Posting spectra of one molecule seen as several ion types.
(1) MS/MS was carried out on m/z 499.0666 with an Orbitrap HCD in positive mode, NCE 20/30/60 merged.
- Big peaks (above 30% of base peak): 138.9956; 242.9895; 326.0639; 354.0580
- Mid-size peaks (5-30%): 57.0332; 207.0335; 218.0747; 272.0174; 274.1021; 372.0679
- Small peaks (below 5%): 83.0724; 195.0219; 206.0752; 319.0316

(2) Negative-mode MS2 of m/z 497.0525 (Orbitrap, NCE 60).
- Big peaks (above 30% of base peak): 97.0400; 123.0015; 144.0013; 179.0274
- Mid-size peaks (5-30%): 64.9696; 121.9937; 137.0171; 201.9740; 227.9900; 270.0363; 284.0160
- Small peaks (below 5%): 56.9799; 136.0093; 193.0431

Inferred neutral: 498.0593 from 499.0666 as [M+H]+, 498.0598 from 497.0525 as [M-H]-
Formula: C20H20ClFN4O4S2
Fragments: from the [M+H]+ precursor, 354.0580 C14H16N3O4S2+, 319.0316 C12H13ClFN2O3S+, 242.9895 C8H7N2O3S2+, 83.0724 C5H9N+, 57.0332 C3H5O+
Smiles: CCc1nc(-c2csc(S(=O)(=O)N3CCCC(C(=O)Nc4ccc(F)c(Cl)c4)C3)c2)no1
